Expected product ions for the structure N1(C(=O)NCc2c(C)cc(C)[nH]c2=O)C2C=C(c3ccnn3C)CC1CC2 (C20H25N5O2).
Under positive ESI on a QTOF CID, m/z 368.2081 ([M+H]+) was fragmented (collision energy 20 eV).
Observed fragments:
# dominant [> 30 %]
190.1344 [C11H16N3+], 136.0761 [C8H10NO+], 179.0818 [C9H11N2O2+]
# intermediate [5–30 %]
173.1077 [C11H13N2+], 368.2087 [C20H26N5O2+]
CCS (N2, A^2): 192.2
